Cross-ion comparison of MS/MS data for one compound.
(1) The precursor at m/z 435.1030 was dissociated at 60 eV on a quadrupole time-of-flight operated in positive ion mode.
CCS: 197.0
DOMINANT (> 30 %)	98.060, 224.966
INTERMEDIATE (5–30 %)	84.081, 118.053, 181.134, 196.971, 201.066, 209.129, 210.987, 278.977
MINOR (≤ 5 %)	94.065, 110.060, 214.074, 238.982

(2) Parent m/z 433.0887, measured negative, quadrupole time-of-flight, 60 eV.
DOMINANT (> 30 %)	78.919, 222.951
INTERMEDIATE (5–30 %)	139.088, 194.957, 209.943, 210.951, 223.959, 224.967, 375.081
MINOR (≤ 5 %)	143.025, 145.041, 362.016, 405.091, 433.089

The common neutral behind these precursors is 434.0957 from 435.1030 as [M+H]+; 434.0960 from 433.0887 as [M-H]-.
Q: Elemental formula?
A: C19H23BrN4O3
Q: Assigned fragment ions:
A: from the [M+H]+ precursor, 224.966 C8H6BrN2O+; 210.987 C8H8BrN2+; 201.066 C11H9N2O2+; 196.971 C7H6BrN2+; 98.060 C5H8NO+
Q: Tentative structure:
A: O=C1CN(C(=O)C2CCCN(C(=O)N3CCCC3)C2)c2ccc(Br)cc2N1
